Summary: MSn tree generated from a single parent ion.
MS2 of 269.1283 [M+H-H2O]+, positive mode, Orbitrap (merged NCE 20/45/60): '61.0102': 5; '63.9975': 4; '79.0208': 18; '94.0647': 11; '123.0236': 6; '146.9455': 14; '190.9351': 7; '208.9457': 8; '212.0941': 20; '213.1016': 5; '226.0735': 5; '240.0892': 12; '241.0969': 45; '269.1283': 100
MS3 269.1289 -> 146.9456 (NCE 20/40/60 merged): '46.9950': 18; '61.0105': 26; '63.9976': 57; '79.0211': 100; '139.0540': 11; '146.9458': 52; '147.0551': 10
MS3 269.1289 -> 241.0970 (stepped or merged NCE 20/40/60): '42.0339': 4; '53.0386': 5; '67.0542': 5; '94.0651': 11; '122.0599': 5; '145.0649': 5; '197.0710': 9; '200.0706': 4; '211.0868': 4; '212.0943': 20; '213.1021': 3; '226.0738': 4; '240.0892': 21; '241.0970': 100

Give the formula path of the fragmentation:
C16H17N2O2+ -(C2H4)-> C14H13N2O2+
- Empirical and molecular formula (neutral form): C16H18N2O3
- Which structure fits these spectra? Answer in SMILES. CCOc1ccc(C(=O)Nc2c(C)ccn(C)c2=O)cc1
